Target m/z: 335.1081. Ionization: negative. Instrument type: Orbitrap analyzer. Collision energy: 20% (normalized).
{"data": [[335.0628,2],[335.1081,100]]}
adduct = [M-H]-
neutral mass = 336.1144
formula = C16H20N2O4S
rdbe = 8
